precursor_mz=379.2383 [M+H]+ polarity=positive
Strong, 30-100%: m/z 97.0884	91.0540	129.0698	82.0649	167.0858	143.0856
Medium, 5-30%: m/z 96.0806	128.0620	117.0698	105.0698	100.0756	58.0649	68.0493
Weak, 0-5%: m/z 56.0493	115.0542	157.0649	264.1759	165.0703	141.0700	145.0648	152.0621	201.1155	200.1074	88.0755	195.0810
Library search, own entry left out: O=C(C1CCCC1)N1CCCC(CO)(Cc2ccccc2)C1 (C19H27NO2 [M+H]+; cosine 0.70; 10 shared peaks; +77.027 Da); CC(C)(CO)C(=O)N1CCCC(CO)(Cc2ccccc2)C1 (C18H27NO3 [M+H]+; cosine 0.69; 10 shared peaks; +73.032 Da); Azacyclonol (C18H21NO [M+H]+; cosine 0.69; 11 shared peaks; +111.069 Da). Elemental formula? C24H30N2O2. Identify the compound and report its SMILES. CCN1CC(CCN2CCOCC2)C(c2ccccc2)(c2ccccc2)C1=O. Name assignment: doxapram. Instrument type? Orbitrap ID-X. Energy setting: NCE 60.
